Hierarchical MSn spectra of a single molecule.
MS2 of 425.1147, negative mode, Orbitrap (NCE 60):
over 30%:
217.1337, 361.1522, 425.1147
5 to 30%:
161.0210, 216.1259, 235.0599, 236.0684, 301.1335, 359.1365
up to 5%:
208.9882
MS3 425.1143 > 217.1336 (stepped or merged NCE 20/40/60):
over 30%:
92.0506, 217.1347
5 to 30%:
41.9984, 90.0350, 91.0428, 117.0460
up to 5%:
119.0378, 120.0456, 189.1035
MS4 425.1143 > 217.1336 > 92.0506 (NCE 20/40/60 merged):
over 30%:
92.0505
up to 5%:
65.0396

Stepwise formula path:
C20H20F3N2O3S- -(C7H3F3O2S)-> C13H17N2O- -(C7H11NO)-> C6H6N-
Identify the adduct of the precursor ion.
[M-H]-
Formula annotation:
C20H21F3N2O3S
Proposed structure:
O=C(c1ccc(NS(=O)(=O)c2cccc(C(F)(F)F)c2)cc1)N1CCCCCC1
